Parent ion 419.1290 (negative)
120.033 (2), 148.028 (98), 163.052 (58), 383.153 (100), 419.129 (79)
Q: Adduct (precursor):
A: [M+Cl]-
Q: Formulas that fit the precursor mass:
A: C20H21FN4O3 (-0.4 ppm), C10H25ClN10O2S (+6.5 ppm), C17H25ClN4O4 (+8.2 ppm), C17H31ClFO4P (-9.5 ppm); 101 CHNOPSFCl formulas within 10 ppm
Q: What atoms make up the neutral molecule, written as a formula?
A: C20H21FN4O3
Q: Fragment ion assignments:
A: 383.153 C20H20FN4O3-, 163.052 C8H7N2O2-
Q: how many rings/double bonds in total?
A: 12
Q: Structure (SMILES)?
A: Cn1c(=O)oc2cc(NC(=O)NCC3CCN(c4ccc(F)cc4)C3)ccc21
Q: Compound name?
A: 1-{[1-(4-fluorophenyl)pyrrolidin-3-yl]methyl}-3-(3-methyl-2-oxo-2,3-dihydro-1,3-benzoxazol-6-yl)urea
Q: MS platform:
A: Bruker timsTOF Pro 2
Q: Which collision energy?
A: stepped 20/40/60 eV
Q: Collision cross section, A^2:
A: 206.4
